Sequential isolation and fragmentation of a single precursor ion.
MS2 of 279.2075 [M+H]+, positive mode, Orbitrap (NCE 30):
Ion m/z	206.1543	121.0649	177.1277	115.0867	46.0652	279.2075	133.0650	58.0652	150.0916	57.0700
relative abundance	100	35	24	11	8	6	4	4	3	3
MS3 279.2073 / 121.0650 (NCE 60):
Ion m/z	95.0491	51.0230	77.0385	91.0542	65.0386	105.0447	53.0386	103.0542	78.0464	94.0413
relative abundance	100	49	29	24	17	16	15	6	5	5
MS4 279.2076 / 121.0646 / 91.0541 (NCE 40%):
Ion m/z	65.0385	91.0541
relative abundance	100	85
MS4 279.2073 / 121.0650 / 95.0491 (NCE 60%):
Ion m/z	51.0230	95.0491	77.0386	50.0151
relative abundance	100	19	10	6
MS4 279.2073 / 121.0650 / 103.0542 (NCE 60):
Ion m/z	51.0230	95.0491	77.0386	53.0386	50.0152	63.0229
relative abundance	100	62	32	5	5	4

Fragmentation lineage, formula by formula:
C16H27N2O2+, minus C8H18N2O gives C8H9O+, minus CH2O gives C7H7+
C16H27N2O2+, minus C8H18N2O gives C8H9O+, minus C2H2 gives C6H7O+
C16H27N2O2+, minus C8H18N2O gives C8H9O+, minus H2O gives C8H7+
FORMULA	C16H26N2O2
SMILES	CCCCOc1cccc(CCNCC(=O)N(C)C)c1
NAME	Evenamide
